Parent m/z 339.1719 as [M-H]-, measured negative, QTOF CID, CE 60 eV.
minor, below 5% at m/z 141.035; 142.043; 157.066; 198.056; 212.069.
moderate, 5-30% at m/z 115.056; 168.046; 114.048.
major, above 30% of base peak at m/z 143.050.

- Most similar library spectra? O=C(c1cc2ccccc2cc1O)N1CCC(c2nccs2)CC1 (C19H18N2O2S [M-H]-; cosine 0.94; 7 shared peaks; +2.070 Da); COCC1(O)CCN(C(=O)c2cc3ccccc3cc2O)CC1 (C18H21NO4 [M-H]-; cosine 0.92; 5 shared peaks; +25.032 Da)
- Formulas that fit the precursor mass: C20H24N2O3 (+1.4 ppm), C18H29O4P (-3.4 ppm), C15H33ClN2S2 (+5.3 ppm), C8H21F5N8O (+9.8 ppm); 43 CHNOPSFCl formulas within 10 ppm
- Formula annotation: C20H24N2O3
- Predicted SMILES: CC(C)NC(=O)C1CCN(C(=O)c2cc3ccccc3cc2O)CC1
